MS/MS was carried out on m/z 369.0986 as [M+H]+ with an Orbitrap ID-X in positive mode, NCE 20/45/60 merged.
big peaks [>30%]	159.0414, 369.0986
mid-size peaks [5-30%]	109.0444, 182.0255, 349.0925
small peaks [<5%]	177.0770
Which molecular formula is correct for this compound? C16H15F3N4OS. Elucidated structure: CCCc1cc(=O)nc2[nH]nc(SCc3cccc(C(F)(F)F)c3)n12.
